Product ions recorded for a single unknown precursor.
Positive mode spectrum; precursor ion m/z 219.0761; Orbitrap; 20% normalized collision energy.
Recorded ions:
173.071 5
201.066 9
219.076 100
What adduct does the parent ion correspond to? [M+H]+
Neutral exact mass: 218.0691
Formula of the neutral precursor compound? C11H10N2O3
Q: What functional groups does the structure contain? carboxylic acid, benzene ring, imidazole
SMILES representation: Cn1ccnc1Oc1cccc(C(=O)O)c1
